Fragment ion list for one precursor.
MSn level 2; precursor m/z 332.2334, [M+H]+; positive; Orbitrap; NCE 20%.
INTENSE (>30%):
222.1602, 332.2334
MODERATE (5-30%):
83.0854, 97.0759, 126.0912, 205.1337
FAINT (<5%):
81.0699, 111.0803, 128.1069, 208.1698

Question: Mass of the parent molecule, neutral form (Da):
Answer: 331.2260
Question: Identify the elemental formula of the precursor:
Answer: C19H30N3O2+
Question: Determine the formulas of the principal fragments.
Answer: 222.1602 C12H20N3O+, 205.1337 C12H17N2O+, 83.0854 C6H11+
Question: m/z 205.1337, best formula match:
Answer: C12H17N2O+
Question: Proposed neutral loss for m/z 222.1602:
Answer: C7H10O
Question: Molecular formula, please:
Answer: C19H29N3O2
Question: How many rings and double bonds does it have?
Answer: 7
Question: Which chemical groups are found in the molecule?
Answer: amide
Question: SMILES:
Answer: O=C(CC1CCCC1)NC1CCC(c2nc(CC3CC3)no2)CC1
